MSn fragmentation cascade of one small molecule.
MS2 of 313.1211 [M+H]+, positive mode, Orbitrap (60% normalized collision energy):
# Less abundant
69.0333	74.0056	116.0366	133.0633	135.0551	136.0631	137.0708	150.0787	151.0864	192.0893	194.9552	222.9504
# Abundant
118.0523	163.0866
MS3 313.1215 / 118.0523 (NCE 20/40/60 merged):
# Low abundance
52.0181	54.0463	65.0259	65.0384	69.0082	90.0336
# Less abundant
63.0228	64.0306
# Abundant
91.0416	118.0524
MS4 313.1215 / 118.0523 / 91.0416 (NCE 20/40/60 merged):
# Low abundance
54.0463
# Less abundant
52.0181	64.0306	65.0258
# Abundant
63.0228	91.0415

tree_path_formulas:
C14H21N2O4S+, minus C7H15O4S gives C7H6N2+, minus CHN gives C6H5N+
1. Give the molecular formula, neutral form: C14H20N2O4S
2. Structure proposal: COc1cc(NS(=O)(=O)C(C)C)ccc1N1CCCC1=O
